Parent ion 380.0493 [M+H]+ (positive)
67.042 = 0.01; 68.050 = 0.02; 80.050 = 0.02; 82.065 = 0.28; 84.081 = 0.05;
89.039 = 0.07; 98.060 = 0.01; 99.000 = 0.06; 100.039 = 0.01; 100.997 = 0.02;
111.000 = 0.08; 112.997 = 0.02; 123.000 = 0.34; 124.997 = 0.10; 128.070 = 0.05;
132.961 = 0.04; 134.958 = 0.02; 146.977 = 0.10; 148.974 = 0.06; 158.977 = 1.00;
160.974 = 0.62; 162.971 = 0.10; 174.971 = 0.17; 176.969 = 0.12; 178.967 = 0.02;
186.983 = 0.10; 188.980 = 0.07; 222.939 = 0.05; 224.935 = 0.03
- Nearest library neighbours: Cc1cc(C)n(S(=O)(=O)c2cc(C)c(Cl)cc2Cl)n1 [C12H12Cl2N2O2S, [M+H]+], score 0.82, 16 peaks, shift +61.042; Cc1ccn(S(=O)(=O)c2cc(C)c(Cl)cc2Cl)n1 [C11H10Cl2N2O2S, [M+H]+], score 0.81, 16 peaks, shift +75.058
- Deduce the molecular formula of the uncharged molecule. C15H19Cl2NO4S
- Assign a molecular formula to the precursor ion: C15H20Cl2NO4S+
- Key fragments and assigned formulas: 158.977 C7H5Cl2+, 123.000 C7H4Cl+, 82.065 C5H8N+
- Signature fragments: 84.081 = tetrahydropyridinium (piperidine type)
- Which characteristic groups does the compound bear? ester, sulfonamide, benzene ring, piperidine, aryl chloride
- What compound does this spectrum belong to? ethyl 1-(2,4-dichloro-5-methylbenzenesulfonyl)piperidine-4-carboxylate
- Structure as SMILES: CCOC(=O)C1CCN(S(=O)(=O)c2cc(C)c(Cl)cc2Cl)CC1
- Instrument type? Bruker timsTOF Pro 2
- Energy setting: 60 eV
- Collision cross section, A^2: 180.5
